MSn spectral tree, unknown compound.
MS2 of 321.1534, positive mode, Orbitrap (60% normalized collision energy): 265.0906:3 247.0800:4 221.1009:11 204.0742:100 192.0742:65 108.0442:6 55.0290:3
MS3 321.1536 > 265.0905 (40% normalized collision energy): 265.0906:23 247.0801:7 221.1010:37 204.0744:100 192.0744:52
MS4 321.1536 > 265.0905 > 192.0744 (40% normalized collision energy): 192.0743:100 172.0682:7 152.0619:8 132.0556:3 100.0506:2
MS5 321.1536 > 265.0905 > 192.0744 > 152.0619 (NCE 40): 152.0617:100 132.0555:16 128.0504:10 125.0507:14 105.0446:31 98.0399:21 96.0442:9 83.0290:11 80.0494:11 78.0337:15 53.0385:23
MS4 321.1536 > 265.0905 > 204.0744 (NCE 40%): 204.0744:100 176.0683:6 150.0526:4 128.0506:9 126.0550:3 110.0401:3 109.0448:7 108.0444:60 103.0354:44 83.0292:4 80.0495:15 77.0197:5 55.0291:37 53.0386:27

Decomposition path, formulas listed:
C13H20F3N4O2+ -(C4H8)-> C9H12F3N4O2+ -(C2H3NO2)-> C7H9F3N3+ -(F2H2)-> C7H7FN3+
C13H20F3N4O2+ -(C4H8)-> C9H12F3N4O2+ -(CH3NO2)-> C8H9F3N3+
adduct: [M+H]+
formula: C13H19F3N4O2
smiles: C(F)(F)(F)C1CCc2nnc(CNC(=O)OC(C)(C)C)n2C1
